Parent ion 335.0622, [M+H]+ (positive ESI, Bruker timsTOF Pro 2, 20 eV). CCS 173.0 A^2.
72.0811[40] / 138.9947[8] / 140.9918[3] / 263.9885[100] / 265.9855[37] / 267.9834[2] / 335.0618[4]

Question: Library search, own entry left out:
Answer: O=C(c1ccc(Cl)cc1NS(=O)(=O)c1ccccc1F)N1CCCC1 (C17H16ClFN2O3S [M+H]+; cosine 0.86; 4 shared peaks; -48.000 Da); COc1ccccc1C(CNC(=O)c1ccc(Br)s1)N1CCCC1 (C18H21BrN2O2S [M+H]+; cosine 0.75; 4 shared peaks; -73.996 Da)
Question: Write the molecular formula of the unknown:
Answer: C16H15ClN2O2S
Question: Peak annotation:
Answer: 263.9885 C12H7ClNO2S+, 138.9947 C7H4ClO+, 72.0811 C4H10N+
Question: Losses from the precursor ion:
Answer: C4H9N (pyrrolidine) to 263.9885
Question: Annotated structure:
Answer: O=C(Nc1sccc1C(=O)N1CCCC1)c1ccccc1Cl
